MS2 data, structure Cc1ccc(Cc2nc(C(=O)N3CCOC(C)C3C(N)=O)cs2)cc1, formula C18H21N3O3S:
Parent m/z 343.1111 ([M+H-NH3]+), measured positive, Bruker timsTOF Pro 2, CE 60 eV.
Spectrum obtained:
77.0383 [4] / 91.0539 [4] / 105.0706 [100] / 118.0666 [5] / 147.0268 [16] / 148.0357 [59] / 187.0467 [4] / 216.0475 [12]
Ion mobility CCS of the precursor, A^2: 182.6
